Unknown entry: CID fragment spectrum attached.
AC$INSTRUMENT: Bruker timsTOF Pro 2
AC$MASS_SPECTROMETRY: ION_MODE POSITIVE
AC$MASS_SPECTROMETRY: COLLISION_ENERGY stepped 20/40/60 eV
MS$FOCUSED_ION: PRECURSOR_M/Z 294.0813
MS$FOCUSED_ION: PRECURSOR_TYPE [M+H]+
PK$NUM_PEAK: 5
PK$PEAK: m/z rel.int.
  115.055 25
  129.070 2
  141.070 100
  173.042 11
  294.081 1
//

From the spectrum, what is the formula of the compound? C15H11N5S
Which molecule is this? 6-{[(naphthalen-1-yl)methyl]sulfanyl}-[1,2,3,4]tetrazolo[1,5-b]pyridazine
SMILES: c12ccccc1c(CSc1ccc3nnnn3n1)ccc2
